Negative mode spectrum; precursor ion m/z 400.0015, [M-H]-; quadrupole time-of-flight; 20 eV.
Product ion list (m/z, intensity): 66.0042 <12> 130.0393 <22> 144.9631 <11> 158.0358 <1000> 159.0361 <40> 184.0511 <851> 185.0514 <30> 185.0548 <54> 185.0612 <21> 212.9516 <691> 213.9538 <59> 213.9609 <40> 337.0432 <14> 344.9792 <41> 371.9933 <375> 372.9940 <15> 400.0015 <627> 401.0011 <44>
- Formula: C17H9Cl2N5O3
- What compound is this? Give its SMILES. O=C(Nc1ccc(-n2ncnn2)cc1)c1cc(=O)c2cc(Cl)cc(Cl)c2o1
- Name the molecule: 6,8-dichloro-4-oxo-N-[4-(2H-1,2,3,4-tetrazol-2-yl)phenyl]-4H-chromene-2-carboxamide
